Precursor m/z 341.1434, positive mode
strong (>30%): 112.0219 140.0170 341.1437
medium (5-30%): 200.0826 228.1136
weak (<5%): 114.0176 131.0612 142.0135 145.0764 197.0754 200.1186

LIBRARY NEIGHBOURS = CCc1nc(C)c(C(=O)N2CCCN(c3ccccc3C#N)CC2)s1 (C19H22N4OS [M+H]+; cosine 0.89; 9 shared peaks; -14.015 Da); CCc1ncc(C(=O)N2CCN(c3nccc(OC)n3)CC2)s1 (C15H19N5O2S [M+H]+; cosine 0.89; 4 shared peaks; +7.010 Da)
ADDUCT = [M+H]+
NEUTRAL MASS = 340.1358
FORMULA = C18H20N4OS
RDBE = 11
GROUPS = amide, aniline nitrogen, nitrile, benzene ring, thiazole
SMILES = CCc1ncc(C(=O)N2CCCN(c3ccccc3C#N)CC2)s1
INSTRUMENT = Bruker timsTOF Pro 2
COLLISION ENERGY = 20/40/60 eV combined
CCS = 178.3
